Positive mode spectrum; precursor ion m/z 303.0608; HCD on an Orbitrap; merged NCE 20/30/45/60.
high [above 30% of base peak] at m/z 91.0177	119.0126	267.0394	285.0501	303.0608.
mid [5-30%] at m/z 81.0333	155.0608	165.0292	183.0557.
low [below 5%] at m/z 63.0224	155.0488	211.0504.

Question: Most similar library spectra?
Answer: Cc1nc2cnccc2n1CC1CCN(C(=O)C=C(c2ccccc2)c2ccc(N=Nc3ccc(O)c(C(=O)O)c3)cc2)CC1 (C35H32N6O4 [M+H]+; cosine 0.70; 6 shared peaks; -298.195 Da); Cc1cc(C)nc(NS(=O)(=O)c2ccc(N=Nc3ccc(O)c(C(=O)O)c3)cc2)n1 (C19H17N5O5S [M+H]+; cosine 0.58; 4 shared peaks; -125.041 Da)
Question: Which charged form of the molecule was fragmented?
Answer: [M+H]+
Question: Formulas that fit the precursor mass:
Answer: C9H17Cl2FN4S (+0.1 ppm), C17H15ClOS (+1.0 ppm), C14H10N2O6 (-1.2 ppm), C16H15O2PS (+1.6 ppm), C13H5F3N6 (+2.5 ppm); 30 CHNOPSFCl formulas within 5 ppm
Question: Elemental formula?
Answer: C14H10N2O6
Question: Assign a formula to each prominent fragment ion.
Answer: 285.0501 C14H9N2O5+; 267.0394 C14H7N2O4+; 211.0504 C12H7N2O2+; 183.0557 C11H7N2O+; 165.0292 C7H5N2O3+; 119.0126 C7H3O2+; 91.0177 C6H3O+; 63.0224 C5H3+
Question: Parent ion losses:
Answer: H2O (water) to 285.0501, H4O2 (two waters) to 267.0394
Question: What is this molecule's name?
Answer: Olsalazine
Question: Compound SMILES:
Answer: O=C(O)c1cc(N=Nc2ccc(O)c(C(=O)O)c2)ccc1O
